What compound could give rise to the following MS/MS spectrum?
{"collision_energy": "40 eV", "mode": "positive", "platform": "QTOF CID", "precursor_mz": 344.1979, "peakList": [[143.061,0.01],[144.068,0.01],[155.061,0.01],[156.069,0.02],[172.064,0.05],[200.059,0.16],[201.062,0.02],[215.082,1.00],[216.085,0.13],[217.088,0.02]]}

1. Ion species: [M+H]+
2. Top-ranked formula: C19H25N3O3
3. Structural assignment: CCN(CC1CCOC1)C(=O)c1ccn(-c2cc(C)ccc2OC)n1
